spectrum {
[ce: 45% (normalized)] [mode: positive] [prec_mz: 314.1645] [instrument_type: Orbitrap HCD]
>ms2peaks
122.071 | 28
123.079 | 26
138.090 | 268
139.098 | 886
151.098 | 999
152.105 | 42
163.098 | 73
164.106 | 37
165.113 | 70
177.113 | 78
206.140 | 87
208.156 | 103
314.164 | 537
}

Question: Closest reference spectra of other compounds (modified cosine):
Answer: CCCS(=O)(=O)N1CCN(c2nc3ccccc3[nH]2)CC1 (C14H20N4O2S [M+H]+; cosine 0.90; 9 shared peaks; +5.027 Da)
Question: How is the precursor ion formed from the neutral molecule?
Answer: [M+H]+
Question: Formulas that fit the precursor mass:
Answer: C13H23N5O2S (-0.1 ppm), C13H29ClNO3P (-0.4 ppm), C11H25FN3O4P (+1.8 ppm), C12H27NO6S (+4.2 ppm), C8H18F3N9O (-4.5 ppm); 14 CHNOPSFCl formulas within 5 ppm
Question: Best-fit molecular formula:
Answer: C13H23N5O2S
Question: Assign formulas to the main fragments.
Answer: 208.156 C10H18N5+; 206.140 C10H16N5+; 151.098 C7H11N4+; 139.098 C6H11N4+; 138.090 C6H10N4+
Question: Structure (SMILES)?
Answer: CCCS(=O)(=O)N1CCN(c2cc(N(C)C)cnn2)CC1
